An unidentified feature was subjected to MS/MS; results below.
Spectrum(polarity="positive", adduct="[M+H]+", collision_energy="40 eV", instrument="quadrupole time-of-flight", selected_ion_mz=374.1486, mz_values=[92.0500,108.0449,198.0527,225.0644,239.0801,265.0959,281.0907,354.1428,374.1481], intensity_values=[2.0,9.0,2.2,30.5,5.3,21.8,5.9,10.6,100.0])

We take [M+H]+, so the intact neutral weighs 374.1486 - 1.0073 = 373.1413 Da.
Formula: C20H18F3N3O, +3.0 ppm, RDBE 12 (one of 84 candidates at 10 ppm).
Annotated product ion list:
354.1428 C20H18F2N3O+, loss of hydrogen fluoride (FH)
281.0907 C14H12F3N2O+, loss of C6H7N
265.0959 C14H12F3N2+, loss of C6H7NO
239.0801 C12H10F3N2+, loss of C8H9NO
225.0644 C11H8F3N2+, loss of C9H11NO
108.0449 C6H6NO+, loss of C14H13F3N2
Cleavage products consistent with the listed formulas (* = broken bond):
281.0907 *OC1CCN(c2ccnc3cc(C(F)(F)F)ccc23)C1
265.0959 *C1CCN(c2ccnc3cc(C(F)(F)F)ccc23)C1
108.0449 *OCc1ccncc1
The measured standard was 4-{3-[(pyridin-4-yl)methoxy]pyrrolidin-1-yl}-7-(trifluoromethyl)quinoline (C20H18F3N3O), SMILES FC(F)(F)c1ccc2c(N3CCC(OCc4ccncc4)C3)ccnc2c1.
